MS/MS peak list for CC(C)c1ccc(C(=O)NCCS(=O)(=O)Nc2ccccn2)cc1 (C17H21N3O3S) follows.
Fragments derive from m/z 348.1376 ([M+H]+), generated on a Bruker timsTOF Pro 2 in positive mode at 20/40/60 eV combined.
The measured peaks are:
348.1380:18 254.0849:16 190.1234:74 185.0387:3 175.0998:4 174.0920:3 147.0814:100 132.0575:3 119.0865:10 117.0708:4 104.0628:3 95.0615:21 91.0552:21
